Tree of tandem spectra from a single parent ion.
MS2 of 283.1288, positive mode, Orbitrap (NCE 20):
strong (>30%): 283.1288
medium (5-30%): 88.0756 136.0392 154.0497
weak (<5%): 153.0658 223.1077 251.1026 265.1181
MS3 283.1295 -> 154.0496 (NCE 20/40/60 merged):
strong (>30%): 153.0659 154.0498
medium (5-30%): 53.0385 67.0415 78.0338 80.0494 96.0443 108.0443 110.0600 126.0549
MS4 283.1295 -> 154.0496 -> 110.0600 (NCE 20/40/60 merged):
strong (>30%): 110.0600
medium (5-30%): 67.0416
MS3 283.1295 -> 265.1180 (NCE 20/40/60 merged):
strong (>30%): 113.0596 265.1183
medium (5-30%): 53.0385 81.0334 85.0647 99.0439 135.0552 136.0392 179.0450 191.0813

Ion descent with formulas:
C13H19N2O5+ -(C6H11NO2)-> C7H8NO3+ -(CO2)-> C6H8NO+
C13H19N2O5+ -(H2O)-> C13H17N2O4+
1. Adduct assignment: [M+H]+
2. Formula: C13H18N2O5
3. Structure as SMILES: COCC(C)(CC(=O)O)NC(=O)c1ccc(=O)n(C)c1
